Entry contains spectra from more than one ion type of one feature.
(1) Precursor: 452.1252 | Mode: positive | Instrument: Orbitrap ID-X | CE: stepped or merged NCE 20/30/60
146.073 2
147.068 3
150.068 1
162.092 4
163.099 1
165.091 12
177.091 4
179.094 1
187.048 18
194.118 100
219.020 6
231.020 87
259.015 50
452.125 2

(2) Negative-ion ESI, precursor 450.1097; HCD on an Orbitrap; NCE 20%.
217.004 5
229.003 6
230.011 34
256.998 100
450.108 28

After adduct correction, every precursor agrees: 451.1179 from 452.1252 as [M+H]+, 451.1170 from 450.1097 as [M-H]-.
{"formula": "C21H20F3N3O3S", "fragments": "from the [M+H]+ precursor, 259.015 C10H6F3N2OS+, 231.020 C9H6F3N2S+, 194.118 C11H16NO2+, 187.048 C8H6F3N2+, 165.091 C10H13O2+", "smiles": "COc1cc2c(cc1OC)CN(C(=O)CSc1nc(C)cc(C(F)(F)F)c1C#N)CC2"}
